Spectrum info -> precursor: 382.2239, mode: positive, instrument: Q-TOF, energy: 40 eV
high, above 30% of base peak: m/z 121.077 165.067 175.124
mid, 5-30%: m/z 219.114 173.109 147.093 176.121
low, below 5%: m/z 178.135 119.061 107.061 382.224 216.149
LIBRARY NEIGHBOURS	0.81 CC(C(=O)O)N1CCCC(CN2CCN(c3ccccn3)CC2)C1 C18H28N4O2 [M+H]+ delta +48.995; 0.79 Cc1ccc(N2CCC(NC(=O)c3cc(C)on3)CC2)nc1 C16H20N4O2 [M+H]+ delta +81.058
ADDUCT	[M+H]+
CANDIDATE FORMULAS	C21H27N5O2 (+0.4 ppm), C13H28F5N5O2 (+0.8 ppm), C19H32N3O3P (-3.9 ppm), C14H32FN7S2 (+5.7 ppm); 35 CHNOPSFCl formulas within 10 ppm
FORMULA	C21H27N5O2
RDBE	11
GROUPS	carboxylic acid, tertiary amine, pyridine, piperidine, piperazine
SMILES	O=C(O)c1cccc(N2CCCC(CN3CCN(c4ccccn4)CC3)C2)n1
